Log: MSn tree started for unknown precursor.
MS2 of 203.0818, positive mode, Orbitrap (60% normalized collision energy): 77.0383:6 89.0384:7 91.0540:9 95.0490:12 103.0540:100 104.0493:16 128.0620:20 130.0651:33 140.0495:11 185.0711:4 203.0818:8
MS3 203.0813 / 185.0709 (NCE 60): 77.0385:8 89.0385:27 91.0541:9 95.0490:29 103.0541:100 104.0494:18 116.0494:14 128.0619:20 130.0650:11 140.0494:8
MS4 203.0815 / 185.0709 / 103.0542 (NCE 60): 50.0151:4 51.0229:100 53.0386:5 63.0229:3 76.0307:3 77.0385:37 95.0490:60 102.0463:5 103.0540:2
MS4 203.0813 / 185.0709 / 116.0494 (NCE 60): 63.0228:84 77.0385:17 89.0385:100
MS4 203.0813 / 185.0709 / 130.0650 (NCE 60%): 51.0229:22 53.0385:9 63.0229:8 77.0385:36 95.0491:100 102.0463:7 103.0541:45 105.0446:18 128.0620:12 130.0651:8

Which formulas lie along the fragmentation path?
C11H11N2O2+, minus H2O gives C11H9N2O+, minus C2HNO gives C9H8N+
1. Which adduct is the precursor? [M+H]+
2. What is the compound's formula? C11H10N2O2
3. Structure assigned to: 4-methyl-3-phenyl-1H-pyrazole-5-carboxylic acid
4. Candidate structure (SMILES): Cc1c(-c2ccccc2)n[nH]c1C(=O)O
